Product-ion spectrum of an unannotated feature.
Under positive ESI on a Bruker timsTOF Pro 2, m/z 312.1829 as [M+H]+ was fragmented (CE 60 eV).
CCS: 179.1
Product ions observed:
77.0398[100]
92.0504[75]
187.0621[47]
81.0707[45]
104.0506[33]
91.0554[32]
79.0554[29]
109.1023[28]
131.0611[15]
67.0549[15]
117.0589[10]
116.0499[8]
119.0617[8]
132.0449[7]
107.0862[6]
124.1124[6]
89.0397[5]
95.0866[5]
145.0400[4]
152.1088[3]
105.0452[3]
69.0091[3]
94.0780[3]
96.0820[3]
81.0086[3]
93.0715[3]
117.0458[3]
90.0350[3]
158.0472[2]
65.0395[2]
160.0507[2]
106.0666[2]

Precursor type [M+H]+; M(neutral) = 312.1829 - 1.0073 = 311.1756 Da.
With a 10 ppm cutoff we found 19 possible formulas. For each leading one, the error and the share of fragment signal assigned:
C14H22FN5O2 -0.4 ppm, 89%
C15H26N3O2P -2.1 ppm, 99%
C17H21N5O +3.3 ppm, 100%
C16H25NO5 +7.6 ppm, 89%
The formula C17H21N5O best accounts for the observed fragments, at +3.3 ppm and RDBE 10.
Explaining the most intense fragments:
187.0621 C9H7N4O+, loss of C8H15N
109.1023 C8H13+, loss of C9H9N5O
104.0506 C7H6N+, loss of C10H16N4O
92.0504 C6H6N+, loss of C11H16N4O
91.0554 C7H7+, loss of C10H15N5O
81.0707 C6H9+, loss of C11H13N5O
79.0554 C6H7+, loss of C11H15N5O
77.0398 C6H5+, loss of C11H17N5O; phenyl
67.0549 C5H7+, loss of C12H15N5O
Everything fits 2-cyclopentyl-N-(2-phenyl-2H-1,2,3-triazol-4-yl)azetidine-1-carboxamide, C17H21N5O, SMILES c1nn(-c2ccccc2)nc1NC(=O)N1CCC1C1CCCC1.
